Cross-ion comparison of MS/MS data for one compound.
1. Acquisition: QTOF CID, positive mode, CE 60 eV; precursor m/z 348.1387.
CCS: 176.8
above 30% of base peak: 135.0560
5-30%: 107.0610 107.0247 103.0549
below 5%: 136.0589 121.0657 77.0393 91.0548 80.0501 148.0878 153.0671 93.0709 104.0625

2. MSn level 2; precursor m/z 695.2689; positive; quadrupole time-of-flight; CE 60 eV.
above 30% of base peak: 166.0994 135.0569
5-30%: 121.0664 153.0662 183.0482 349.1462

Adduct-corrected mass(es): 347.1314 from 348.1387 as [M+H]+; 347.1308 from 695.2689 as [2M+H]+.
{"formula": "C17H21N3O3S", "fragments": "from the [M+H]+ precursor, 135.0560 C7H7N2O+; 107.0610 C6H7N2+; 107.0247 C5H3N2O+; 103.0549 C8H7+; 77.0393 C6H5+", "smiles": "CC(c1ccc(S(C)(=O)=O)cc1)N(C)C(=O)c1cn2c(n1)CCC2", "name": "N-[1-(4-methanesulfonylphenyl)ethyl]-N-methyl-5H,6H,7H-pyrrolo[1,2-a]imidazole-2-carboxamide"}
